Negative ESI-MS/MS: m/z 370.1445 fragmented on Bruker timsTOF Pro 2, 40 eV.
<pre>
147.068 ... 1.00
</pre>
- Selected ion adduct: [M+Cl]-
- How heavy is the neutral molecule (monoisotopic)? 335.1746
- Formulas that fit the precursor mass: C19H21N5O (+1.5 ppm), C15H26FNO6 (+2.0 ppm), C14H27FN3O3P (-6.9 ppm), C19H26FNOS (+9.5 ppm); 28 CHNOPSFCl formulas within 10 ppm
- Which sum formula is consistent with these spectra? C19H21N5O
- Peak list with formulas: 147.068 C7H7N4-
- 2D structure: Cc1nc2ccc(NC(=O)NCC3(C)Cc4ccccc4C3)cn2n1
- Compound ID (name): 1-[(2-methyl-2,3-dihydro-1H-inden-2-yl)methyl]-3-{2-methyl-[1,2,4]triazolo[1,5-a]pyridin-6-yl}urea
